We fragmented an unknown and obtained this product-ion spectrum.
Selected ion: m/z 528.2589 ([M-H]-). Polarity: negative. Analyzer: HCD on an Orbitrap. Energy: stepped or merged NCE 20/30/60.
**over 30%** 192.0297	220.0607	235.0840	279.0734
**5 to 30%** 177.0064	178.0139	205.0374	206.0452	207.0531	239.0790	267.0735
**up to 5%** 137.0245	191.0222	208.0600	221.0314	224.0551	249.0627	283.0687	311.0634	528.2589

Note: [M-H]- assumed; M = 528.2589 + 1.0073 = 529.2662 Da.
We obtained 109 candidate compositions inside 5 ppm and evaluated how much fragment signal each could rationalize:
C22H36FN7O7 +0.3 ppm, 100%
C23H40N5O7P -0.7 ppm, 100%
C24H40ClN5O6 -1.0 ppm, 99%
C29H39NO8 -2.6 ppm, 99%
Rather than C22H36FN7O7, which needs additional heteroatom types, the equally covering C29H39NO8 is selected (-2.6 ppm, RDBE 11).
The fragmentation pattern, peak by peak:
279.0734 C13H13NO6-, loss of C16H25O2
267.0735 C12H13NO6-, loss of C17H25O2
220.0607 C11H10NO4-, loss of C18H28O4
207.0531 C10H9NO4-, loss of C19H29O4
206.0452 C10H8NO4-, loss of C19H30O4
205.0374 C10H7NO4-, loss of C19H31O4
192.0297 C9H6NO4-, loss of C20H32O4
Annotation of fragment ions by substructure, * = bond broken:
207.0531 *COc1c(OC)cc2c(c1O)CN(*)C2=O
206.0452 *COc1c(OC)cc2c(c1O)CN(*)C2=O
205.0374 *COc1c(OC)cc2c(c1O)CN(*)C2=O
192.0297 *Oc1c(OC)cc2c(c1O)CN(*)C2=O
Our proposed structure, COc1cc2c(c(O)c1OCC=C(C)CCC=C(C)CCC=C(C)C)CN(C(CCC(=O)O)C(=O)O)C2=O, matches the formula C29H39NO8.
